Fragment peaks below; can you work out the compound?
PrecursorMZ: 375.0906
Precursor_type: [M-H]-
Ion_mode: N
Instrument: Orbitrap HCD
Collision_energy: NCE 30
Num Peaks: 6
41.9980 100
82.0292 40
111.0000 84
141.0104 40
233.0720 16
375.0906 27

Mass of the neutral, [M-H]- basis: 375.0906 + 1.0073 = 376.0979 Da
74 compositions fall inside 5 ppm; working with C19H18ClFN2O3 (-3.0 ppm; RDBE 11).
What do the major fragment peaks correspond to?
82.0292 C4H4NO-, loss of C15H13ClFNO2
41.9980 CNO-, loss of C18H17ClFNO2; cyanate
Likely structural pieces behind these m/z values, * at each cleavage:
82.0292 *C1CC(=O)N(*)C1
Everything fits COc1ccc(Cl)cc1C(=O)NCC1CC(=O)N(c2ccc(F)cc2)C1, a C19H18ClFN2O3 molecule.
